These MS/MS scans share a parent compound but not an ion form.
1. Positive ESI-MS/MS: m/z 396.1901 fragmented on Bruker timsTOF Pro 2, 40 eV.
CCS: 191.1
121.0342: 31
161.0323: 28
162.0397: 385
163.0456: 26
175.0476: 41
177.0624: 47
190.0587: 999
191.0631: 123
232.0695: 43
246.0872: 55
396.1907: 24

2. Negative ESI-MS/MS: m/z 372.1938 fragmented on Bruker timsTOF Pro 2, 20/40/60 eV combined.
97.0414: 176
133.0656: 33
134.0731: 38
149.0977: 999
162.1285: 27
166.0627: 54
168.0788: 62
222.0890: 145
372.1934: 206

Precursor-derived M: 373.2009 from 396.1901 as [M+Na]+; 373.2011 from 372.1938 as [M-H]-.
Q: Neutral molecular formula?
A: C20H27N3O4
Q: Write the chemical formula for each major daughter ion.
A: from the [M-H]- precursor, 222.0890 C10H12N3O3-; 168.0788 C7H10N3O2-; 166.0627 C7H8N3O2-; 149.0977 C10H13O-; 97.0414 C4H5N2O-
Q: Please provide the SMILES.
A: Cc1cc(NC(=O)CN(C)C(=O)C(C)Oc2ccc(C(C)(C)C)cc2)no1
